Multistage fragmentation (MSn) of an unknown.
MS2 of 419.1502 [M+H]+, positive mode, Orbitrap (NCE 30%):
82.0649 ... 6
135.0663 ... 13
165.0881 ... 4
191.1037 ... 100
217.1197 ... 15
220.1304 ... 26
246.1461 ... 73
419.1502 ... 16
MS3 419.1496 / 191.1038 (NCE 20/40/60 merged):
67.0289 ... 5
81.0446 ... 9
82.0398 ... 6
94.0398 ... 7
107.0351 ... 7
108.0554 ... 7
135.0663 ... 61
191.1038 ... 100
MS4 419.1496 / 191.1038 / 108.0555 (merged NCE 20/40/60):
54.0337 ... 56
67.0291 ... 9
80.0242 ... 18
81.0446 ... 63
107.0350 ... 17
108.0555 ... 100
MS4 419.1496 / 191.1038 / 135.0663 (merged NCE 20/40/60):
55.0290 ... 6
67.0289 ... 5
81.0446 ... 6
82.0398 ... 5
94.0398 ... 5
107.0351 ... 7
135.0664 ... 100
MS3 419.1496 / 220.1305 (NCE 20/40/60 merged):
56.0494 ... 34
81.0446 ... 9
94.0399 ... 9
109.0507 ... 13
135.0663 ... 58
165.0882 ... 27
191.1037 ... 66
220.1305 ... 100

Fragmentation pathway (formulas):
C18H21ClFN8O+, minus C10H10ClFN2O gives C8H11N6+, minus C2H4N2 gives C6H7N4+
C18H21ClFN8O+, minus C9H7ClFNO gives C9H14N7+
1. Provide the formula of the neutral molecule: C18H20ClFN8O
2. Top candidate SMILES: c1(Cl)cc(NC(=O)CN2CCN(c3ncnc4c3nnn4CC)CC2)ccc1F
